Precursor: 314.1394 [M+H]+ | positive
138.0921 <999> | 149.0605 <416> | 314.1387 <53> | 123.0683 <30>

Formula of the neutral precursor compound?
C18H19NO4
Candidate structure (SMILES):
c1cc2c(cc1CC(=O)Nc1cc(C)ccc1OC)OCCO2
MS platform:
Bruker timsTOF Pro 2
Energy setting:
20 eV
CCS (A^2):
174.2
